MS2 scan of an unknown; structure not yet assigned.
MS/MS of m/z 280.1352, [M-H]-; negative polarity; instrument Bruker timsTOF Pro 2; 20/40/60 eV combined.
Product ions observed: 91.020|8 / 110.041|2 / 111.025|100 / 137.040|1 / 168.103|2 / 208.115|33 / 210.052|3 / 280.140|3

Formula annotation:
C15H20FNO3
Structure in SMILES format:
CC(Oc1cccc(F)c1)C(=O)NC(C)C1CCOC1
